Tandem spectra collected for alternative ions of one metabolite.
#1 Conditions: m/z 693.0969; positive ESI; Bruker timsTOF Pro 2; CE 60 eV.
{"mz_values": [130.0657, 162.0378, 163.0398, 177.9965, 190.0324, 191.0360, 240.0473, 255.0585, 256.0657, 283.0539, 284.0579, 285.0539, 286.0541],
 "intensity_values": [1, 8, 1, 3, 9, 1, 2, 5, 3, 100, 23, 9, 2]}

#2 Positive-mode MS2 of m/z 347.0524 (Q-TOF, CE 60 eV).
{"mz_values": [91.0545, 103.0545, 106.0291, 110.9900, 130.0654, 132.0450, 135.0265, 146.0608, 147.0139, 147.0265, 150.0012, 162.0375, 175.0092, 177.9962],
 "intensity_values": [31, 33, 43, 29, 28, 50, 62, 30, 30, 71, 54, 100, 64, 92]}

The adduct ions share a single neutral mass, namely 346.0448 from 693.0969 as [2M+H]+; 346.0451 from 347.0524 as [M+H]+.
State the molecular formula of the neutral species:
C16H14N2O3S2
Annotate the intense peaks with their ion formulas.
from the [2M+H]+ precursor, 283.0539 C15H11N2O2S+, 255.0585 C14H11N2OS+, 177.9965 C8H4NO2S+
Predicted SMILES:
CS(=O)Cc1cccc(NC(=O)c2csc(-c3ccoc3)n2)c1
